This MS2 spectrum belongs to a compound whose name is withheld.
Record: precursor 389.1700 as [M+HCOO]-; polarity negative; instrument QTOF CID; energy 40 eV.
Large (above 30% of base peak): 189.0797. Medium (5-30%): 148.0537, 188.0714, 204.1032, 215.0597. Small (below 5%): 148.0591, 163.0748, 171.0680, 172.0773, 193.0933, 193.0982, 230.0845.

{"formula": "C19H24N2O4", "name": "1-[(1S,4R)-4-(hydroxymethyl)cyclopent-2-en-1-yl]-3-[1-(5-methoxy-3-methyl-1-benzofuran-2-yl)ethyl]urea", "smiles": "COc1ccc2oc(C(C)NC(=O)NC3C=CC(CO)C3)c(C)c2c1"}
